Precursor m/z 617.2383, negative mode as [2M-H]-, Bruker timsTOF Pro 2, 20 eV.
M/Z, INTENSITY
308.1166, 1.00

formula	C16H15N5O2
precursor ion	C32H29N10O4-
fragments	308.1166 C16H14N5O2-
